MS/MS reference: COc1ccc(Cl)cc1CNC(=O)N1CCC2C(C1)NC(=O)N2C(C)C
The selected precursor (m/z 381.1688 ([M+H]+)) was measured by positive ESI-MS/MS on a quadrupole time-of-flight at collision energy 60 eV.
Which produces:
125.0162 | 100 [C7H6Cl+]
125.0716 | 16 [C6H9N2O+]
155.0263 | 12 [C8H8ClO+]
89.0393 | 12 [C7H5+]
99.0002 | 6 [C5H4Cl+]
91.0554 | 5 [C7H7+]
168.0774 | 5 [C7H10N3O2+]
82.0663 | 5 [C5H8N+]
127.0318 | 4 [C7H8Cl+]
142.0980 | 3 [C6H12N3O+]
96.0454 | 2 [C5H6NO+]
CCS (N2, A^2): 180.6
